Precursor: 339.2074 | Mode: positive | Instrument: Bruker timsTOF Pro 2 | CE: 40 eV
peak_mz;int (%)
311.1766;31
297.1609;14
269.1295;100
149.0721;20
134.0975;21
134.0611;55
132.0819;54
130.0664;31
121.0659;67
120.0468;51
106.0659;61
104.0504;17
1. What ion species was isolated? [M+H]+
2. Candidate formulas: C21H26N2O2 (+2.1 ppm), C15H28F2N2O4 (-4.7 ppm), C10H26N8O5 (-7.4 ppm); 31 CHNOPSFCl formulas within 10 ppm
3. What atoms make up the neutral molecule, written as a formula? C21H26N2O2
4. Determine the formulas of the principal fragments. 269.1295 C16H17N2O2+; 121.0659 C8H9O+; 106.0659 C7H8N+
5. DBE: 10
6. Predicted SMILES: CC(C)Oc1ccc(CCNC(=O)C2(c3ccncc3)CCC2)cc1
